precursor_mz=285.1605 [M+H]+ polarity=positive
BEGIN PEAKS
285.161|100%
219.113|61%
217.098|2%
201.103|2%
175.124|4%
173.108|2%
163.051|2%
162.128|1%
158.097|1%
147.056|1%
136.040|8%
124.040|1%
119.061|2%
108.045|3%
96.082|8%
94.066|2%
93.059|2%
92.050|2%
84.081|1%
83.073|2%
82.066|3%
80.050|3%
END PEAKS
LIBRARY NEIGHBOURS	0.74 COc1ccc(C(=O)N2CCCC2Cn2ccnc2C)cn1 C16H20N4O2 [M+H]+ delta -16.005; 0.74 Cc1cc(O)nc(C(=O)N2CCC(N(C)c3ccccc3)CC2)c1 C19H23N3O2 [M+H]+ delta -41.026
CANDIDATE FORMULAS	C17H20N2O2 (+2.6 ppm), C12H26FO4P (-7.2 ppm), C13H26ClFO3 (-7.8 ppm); 22 CHNOPSFCl formulas within 10 ppm
FORMULA	C17H20N2O2
FRAGMENTS	219.113 C12H15N2O2+, 175.124 C11H15N2+, 136.040 C7H6NO2+, 108.045 C6H6NO+, 96.082 C6H10N+
SMILES	n1cccc(C(=O)O)c1CN1CC2C3C=CC(C3)C2(C)C1
INSTRUMENT	Bruker timsTOF Pro 2
COLLISION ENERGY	stepped 20/40/60 eV
CCS	162.9
